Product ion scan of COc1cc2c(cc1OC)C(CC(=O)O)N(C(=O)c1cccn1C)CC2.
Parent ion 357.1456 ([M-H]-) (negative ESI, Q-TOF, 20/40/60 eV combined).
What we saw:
(123.056 0.02) (C6H7N2O-);(146.037 0.27) (C9H6O2-);(147.045 1.00) (C9H7O2-);(162.068 0.83) (C10H10O2-);(177.093 0.12) (C11H13O2-);(298.132 0.02) (C17H18N2O3-);(313.156 0.97) (C18H21N2O3-);(357.146 0.50) (C19H21N2O5-)
CCS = 195.0
